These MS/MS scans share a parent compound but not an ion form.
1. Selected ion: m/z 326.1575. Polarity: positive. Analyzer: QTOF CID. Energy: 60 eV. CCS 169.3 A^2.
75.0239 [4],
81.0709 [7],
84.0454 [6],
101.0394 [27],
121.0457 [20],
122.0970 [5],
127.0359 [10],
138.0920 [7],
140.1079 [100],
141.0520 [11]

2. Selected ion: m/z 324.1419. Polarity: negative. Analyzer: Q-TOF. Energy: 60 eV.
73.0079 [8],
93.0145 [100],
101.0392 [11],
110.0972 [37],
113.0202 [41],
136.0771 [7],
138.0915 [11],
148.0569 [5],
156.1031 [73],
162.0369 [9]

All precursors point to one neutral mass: 325.1502 from 326.1575 as [M+H]+; 325.1492 from 324.1419 as [M-H]-.
Formula: C17H21F2NO3
Fragments: from the [M-H]- precursor, 156.1031 C8H14NO2-; 138.0915 C8H12NO-; 113.0202 C6H3F2-; 110.0972 C7H12N-; 93.0145 C6H2F-
Name: 3-{1-[3-(2,5-difluorophenyl)propanoyl]piperidin-2-yl}propanoic acid
Smiles: O=C(O)CCC1CCCCN1C(=O)CCc1cc(F)ccc1F
